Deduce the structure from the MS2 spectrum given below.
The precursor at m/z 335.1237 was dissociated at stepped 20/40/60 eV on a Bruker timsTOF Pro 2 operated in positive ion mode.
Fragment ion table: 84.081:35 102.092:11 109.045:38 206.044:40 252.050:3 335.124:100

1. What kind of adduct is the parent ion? [M+H]+
2. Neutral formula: C17H19FN2O2S
3. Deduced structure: C1C(O)CCCN1C(=O)Cc1csc(Cc2ccc(F)cc2)n1
